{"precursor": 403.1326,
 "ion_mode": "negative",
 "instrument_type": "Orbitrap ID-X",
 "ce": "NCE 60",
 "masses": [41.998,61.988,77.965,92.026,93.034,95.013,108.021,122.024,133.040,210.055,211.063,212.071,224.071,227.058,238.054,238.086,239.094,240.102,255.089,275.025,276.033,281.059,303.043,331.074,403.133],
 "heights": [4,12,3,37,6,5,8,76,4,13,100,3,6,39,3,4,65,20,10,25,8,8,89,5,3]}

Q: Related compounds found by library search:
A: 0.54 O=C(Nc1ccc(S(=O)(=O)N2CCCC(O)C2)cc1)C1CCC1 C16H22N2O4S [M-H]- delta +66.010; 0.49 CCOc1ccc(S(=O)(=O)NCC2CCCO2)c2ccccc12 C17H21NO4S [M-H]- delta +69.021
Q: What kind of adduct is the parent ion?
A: [M-H]-
Q: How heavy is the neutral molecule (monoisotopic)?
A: 404.1406
Q: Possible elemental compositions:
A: C14H27Cl2FN4O4 (+1.3 ppm), C20H24N2O5S (-1.8 ppm), C18H18F2N6O3 (-2.4 ppm), C12H23ClF2N6O5 (+3.0 ppm), C11H24ClF2N8O2P (-4.4 ppm); 81 CHNOPSFCl formulas within 5 ppm
Q: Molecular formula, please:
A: C20H24N2O5S
Q: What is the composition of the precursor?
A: C20H23N2O5S-
Q: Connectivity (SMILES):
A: CCOc1cccc(C(=O)Nc2ccc(S(=O)(=O)NCC3CCCO3)cc2)c1
